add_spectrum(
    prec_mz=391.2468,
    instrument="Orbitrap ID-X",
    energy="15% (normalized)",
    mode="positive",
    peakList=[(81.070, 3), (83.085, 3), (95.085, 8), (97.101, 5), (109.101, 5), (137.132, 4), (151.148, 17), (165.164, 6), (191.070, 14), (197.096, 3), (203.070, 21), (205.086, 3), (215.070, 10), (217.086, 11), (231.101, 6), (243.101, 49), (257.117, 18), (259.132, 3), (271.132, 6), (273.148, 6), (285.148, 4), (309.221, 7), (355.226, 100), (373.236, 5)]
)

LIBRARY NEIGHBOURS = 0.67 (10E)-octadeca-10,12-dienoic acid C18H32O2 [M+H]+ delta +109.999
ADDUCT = [M+H]+
CANDIDATE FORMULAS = C16H31FN6O4 (+1.1 ppm), C17H27FN10 (-2.3 ppm), C23H34O5 (-2.8 ppm); 19 CHNOPSFCl formulas within 5 ppm
FORMULA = C23H34O5
RDBE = 7
SMILES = CCCCCC(O)CCC1C(O)CC2Cc3c(cccc3OCC(=O)O)CC21
NAME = Treprostinil
